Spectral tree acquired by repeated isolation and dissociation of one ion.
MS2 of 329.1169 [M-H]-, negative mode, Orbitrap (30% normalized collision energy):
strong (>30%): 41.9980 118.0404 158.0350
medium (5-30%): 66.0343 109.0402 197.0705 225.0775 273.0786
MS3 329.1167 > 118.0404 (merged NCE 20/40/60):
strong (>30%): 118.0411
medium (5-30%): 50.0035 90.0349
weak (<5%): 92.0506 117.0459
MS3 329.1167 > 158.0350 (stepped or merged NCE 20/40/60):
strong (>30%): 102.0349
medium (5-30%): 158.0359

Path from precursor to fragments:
C15H14FN6O2- -(C9H10FN3O2)-> C6H4N3-
C15H14FN6O2- -(C7H10FN3O)-> C8H4N3O-
formula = C15H15FN6O2
smiles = Cc1noc(C2CC(F)CN2C(=O)Cn2nnc3ccccc32)n1
